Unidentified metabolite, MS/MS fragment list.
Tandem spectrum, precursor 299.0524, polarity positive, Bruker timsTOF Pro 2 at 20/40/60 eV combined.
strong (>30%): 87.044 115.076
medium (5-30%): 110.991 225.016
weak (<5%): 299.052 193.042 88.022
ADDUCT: [M+H]+
FORMULA: C12H14N2O3S2
GROUPS: ester, thioether, thiophene
SMILES: CCOC(=O)CCCSc1nnc(-c2cccs2)o1
